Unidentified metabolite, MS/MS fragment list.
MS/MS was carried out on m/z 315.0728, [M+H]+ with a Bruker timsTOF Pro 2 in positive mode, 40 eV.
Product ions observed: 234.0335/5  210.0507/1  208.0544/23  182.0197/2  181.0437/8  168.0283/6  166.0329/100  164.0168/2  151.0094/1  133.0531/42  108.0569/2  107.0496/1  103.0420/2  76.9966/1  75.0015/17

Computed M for [M+H]+: 315.0728 - 1.0073 = 314.0655
Formula: C12H12F2N4O2S, +2.0 ppm, RDBE 8 (one of 73 candidates at 10 ppm).
Annotated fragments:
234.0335 C10H8N3O2S+, loss of C2H5F2N
208.0544 C9H10N3OS+, loss of C3H3F2NO
Substructures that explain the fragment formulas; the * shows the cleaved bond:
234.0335 *C(=O)Nc1nc(-c2cccc(OC)c2)ns1
208.0544 *Nc1nc(-c2cccc(OC)c2)ns1
Formula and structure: C12H12F2N4O2S; N(CC(F)F)C(=O)Nc1nc(-c2cccc(OC)c2)ns1
